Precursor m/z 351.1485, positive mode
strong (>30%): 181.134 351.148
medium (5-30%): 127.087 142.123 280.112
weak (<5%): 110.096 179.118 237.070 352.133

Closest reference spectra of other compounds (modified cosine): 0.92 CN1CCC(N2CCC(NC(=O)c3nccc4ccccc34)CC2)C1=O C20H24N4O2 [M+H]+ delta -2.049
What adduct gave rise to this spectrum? [M+H]+
Formulas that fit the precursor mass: C16H22N4O3S (-0.1 ppm), C16H28ClO4P (-0.4 ppm), C11H23ClN8OS (+2.3 ppm), C10H23N8O2PS (+2.8 ppm), C10H25Cl2FN6O2 (+3.5 ppm); 35 CHNOPSFCl formulas within 5 ppm
Which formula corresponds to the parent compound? C16H22N4O3S
Top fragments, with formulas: 280.112 C13H18N3O2S+; 181.134 C10H17N2O+; 179.118 C10H15N2O+; 142.123 C8H16NO+; 127.087 C6H11N2O+
Annotation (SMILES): CN1CCC(N2CCC(NC(=O)c3ccc(C(N)=O)s3)CC2)C1=O
Which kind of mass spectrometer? Orbitrap ID-X
Which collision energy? 20% (normalized)
